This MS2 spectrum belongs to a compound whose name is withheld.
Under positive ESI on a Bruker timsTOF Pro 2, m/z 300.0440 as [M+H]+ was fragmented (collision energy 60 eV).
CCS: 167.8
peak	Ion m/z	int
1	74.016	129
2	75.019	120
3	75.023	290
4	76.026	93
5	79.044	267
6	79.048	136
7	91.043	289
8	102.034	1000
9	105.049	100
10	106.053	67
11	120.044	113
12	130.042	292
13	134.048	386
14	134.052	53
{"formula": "C14H9N3O3S", "groups": "aniline nitrogen; nitrile; sulfonamide; benzene ring", "smiles": "N#Cc1cccc(S(=O)(=O)Nc2noc3ccccc23)c1"}
